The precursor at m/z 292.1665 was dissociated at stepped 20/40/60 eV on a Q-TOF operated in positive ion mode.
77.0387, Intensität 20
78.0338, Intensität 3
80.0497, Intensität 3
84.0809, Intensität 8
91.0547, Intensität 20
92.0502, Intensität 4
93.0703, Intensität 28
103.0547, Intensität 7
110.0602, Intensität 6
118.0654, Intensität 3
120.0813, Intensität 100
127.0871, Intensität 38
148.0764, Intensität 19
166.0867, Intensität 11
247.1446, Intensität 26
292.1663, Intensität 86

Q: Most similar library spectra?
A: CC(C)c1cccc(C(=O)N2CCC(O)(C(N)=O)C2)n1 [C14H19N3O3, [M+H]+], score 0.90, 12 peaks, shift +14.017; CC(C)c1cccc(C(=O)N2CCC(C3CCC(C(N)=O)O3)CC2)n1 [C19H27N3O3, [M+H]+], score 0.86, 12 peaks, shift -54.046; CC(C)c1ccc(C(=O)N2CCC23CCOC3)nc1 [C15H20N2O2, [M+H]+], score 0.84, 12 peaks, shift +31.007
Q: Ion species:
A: [M+H]+
Q: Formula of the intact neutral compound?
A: C15H21N3O3
Q: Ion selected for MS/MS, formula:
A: C15H22N3O3+
Q: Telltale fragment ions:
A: 84.0809 = tetrahydropyridinium (piperidine type)
Q: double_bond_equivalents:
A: 7
Q: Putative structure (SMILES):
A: CC(C)c1ccc(C(=O)N2CCCC(O)(C(N)=O)C2)nc1
Q: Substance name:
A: 3-hydroxy-1-[5-(propan-2-yl)pyridine-2-carbonyl]piperidine-3-carboxamide
